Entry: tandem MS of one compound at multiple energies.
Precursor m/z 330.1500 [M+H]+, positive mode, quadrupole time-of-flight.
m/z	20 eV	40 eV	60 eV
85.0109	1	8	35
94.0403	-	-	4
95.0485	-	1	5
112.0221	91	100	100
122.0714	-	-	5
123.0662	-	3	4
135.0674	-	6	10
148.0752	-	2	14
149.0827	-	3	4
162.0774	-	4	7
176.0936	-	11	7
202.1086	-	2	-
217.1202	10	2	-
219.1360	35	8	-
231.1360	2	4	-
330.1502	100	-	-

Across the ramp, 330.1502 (C15H20N7S+) is the base peak at the low end and 112.0221 (C5H6NS+) at the high end.
{"fragments": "219.1360 C10H15N6+; 176.0936 C8H10N5+; 112.0221 C5H6NS+", "formula": "C15H19N7S", "name": "1-[(4-methyl-1,3-thiazol-5-yl)methyl]-4-{2-methyl-[1,2,4]triazolo[1,5-a]pyrazin-5-yl}piperazine", "smiles": "Cc1nc2cncc(N3CCN(Cc4scnc4C)CC3)n2n1"}
